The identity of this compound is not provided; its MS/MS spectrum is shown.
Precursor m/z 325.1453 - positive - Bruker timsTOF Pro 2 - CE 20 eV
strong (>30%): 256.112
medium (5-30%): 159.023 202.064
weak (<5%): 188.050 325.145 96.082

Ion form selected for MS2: [M+H]+
Formula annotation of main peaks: 256.112 C11H18N3O2S+; 202.064 C7H12N3O2S+; 159.023 C5H7N2O2S+
What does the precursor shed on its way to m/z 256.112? C2H3N3
Provide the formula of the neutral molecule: C13H20N6O2S
Which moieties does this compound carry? sulfonamide; pyrazole
Molecular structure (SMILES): Cc1nn(C)cc1S(=O)(=O)N1CCCC(n2ccnn2)CC1
